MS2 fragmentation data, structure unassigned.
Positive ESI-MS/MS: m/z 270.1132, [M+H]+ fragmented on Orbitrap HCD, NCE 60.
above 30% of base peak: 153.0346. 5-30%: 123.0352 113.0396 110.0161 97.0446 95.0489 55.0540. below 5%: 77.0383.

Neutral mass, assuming [M+H]+: 270.1132 - 1.0073 = 269.1059 Da.
Mass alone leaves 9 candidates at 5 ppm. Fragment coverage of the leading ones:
C9H21ClN3O2P -0.3 ppm, 78%
C13H16FNO4 -1.5 ppm, 96%
C7H17FN5O3P +2.3 ppm, 95%
With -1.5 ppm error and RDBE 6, C13H16FNO4 fits the fragments better than the alternatives.
Proposed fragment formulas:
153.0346 C8H6FO2+, loss of C5H11NO2
113.0396 C6H6FO+, loss of C7H11NO3
110.0161 C6H3FO+, loss of C7H14NO3
97.0446 C6H6F+, loss of C7H11NO4
55.0540 C4H7+, loss of C9H10FNO4
Substructures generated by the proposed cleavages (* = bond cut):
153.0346 *C(=O)c1ccc(OC)cc1F
113.0396 *Oc1ccc(*)c(F)c1
110.0161 *Oc1ccc(*)c(F)c1
97.0446 *c1ccc(*)c(F)c1
It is 3-[(2-fluoro-4-methoxyphenyl)formamido]-2-methylbutanoic acid, C13H16FNO4; SMILES string COc1ccc(C(=O)NC(C)C(C)C(=O)O)c(F)c1.
